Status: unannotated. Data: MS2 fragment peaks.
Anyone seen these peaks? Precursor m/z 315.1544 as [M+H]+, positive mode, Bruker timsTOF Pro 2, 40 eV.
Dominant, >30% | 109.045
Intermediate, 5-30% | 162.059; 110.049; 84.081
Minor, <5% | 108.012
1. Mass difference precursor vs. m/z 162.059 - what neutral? C9H12FN
2. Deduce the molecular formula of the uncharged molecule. C15H23FN2O2S
3. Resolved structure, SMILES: CCC(NCC1CCCN1S(C)(=O)=O)c1ccccc1F
